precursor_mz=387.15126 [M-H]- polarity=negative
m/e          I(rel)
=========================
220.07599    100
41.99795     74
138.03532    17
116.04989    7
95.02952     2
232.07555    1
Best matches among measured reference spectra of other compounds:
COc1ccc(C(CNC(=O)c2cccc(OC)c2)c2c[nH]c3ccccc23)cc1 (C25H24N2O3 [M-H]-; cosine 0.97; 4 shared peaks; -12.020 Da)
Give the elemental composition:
C24H21FN2O2
Are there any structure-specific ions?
41.99795 = cyanate
Can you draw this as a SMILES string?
COc1ccc(C(CNC(=O)c2ccc(F)cc2)c2c[nH]c3ccccc23)cc1
Instrument:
Orbitrap ID-X
Which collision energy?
NCE 60%
